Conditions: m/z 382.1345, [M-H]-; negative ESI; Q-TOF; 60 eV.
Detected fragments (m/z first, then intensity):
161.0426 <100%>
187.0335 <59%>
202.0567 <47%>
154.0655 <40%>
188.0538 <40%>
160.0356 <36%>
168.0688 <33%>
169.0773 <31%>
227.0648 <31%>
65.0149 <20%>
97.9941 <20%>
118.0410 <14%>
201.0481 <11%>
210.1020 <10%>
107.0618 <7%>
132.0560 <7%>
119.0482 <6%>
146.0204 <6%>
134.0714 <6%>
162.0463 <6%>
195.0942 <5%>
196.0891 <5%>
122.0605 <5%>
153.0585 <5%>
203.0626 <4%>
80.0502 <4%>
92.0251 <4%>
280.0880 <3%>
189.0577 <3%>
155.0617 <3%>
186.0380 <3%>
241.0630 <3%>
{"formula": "C19H21N5O2S", "smiles": "Cc1ccc(-c2csc(NC(=O)c3cn(CC4(C)COC4)nn3)n2)c(C)c1", "name": "N-[4-(2,4-dimethylphenyl)-1,3-thiazol-2-yl]-1-[(3-methyloxetan-3-yl)methyl]-1H-1,2,3-triazole-4-carboxamide"}
